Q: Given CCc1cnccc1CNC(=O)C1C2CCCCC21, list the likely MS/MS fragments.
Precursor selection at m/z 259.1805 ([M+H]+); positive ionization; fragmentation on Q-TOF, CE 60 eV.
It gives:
BEGIN PEAKS
* [65.039,4] C5H5+
* [67.055,14] C5H7+
* [77.039,19] C6H5+
* [79.042,3] C5H5N+
* [79.054,15] C6H7+
* [80.050,15] C5H6N+
* [81.034,5] C5H5O+
* [81.070,5] C6H9+
* [91.055,14] C7H7+
* [92.050,17] C6H6N+
* [93.058,62] C6H7N+
* [95.086,13] C7H11+
* [106.065,14] C7H8N+
* [107.061,17] C6H7N2+
* [108.082,29] C7H10N+
* [117.059,4] C8H7N+
* [118.066,18] C8H8N+
* [119.061,9] C7H7N2+
* [120.082,100] C8H10N+
* [121.077,4] C7H9N2+
END PEAKS
